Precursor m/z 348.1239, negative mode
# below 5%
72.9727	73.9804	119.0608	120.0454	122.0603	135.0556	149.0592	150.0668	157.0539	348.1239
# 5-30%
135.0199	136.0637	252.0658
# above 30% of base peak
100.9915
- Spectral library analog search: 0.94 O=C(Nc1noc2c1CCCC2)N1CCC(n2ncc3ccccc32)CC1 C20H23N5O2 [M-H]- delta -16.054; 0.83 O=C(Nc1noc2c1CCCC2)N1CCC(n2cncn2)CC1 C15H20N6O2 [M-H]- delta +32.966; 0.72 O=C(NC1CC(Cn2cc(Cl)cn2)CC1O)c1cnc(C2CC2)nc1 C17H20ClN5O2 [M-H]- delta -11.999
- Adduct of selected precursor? [M-H]-
- MolecularFormula: C16H20ClN5O2
- Translate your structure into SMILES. O=C(Nc1noc2c1CCCC2)N1CCC(n2cc(Cl)cn2)CC1
- Name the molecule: 4-(4-chloro-1H-pyrazol-1-yl)-N-(4,5,6,7-tetrahydro-1,2-benzoxazol-3-yl)piperidine-1-carboxamide
- Instrument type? Bruker timsTOF Pro 2
- Energy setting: 40 eV
- Collision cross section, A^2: 189.8
